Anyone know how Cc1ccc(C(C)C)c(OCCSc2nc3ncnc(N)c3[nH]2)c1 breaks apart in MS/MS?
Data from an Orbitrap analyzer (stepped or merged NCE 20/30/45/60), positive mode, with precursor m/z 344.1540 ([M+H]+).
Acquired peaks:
**abundant (> 30 %)** 166.018	167.026	194.049	344.153
**less abundant (5–30 %)** 137.071	139.007	168.034	177.023	230.129
**low abundance (≤ 5 %)** 105.070	121.065	135.080
